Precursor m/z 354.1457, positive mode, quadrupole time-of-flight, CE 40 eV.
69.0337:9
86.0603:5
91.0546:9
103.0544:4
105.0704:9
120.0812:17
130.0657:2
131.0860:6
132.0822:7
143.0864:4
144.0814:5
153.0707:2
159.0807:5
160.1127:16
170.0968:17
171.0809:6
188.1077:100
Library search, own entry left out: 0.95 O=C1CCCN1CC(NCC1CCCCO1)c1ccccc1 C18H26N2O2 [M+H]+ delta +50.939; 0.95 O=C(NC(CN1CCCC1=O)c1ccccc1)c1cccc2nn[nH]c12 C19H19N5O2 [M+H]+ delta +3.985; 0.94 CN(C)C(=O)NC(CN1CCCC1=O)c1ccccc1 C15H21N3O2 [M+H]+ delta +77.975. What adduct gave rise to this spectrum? [M+H]+. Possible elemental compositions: C10H21FN7O4P (+2.1 ppm), C19H19N3O4 (+2.5 ppm), C11H23N5O6S (+4.3 ppm), C10H22F3N3O7 (-7.3 ppm), C10H18F3N9S (+7.4 ppm); 64 CHNOPSFCl formulas within 10 ppm. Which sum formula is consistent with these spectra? C19H19N3O4. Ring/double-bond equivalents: 12. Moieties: carboxylic acid, amide, lactam, benzene ring, pyridine. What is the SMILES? O=C(O)c1cccc(C(=O)NC(CN2CCCC2=O)c2ccccc2)n1.
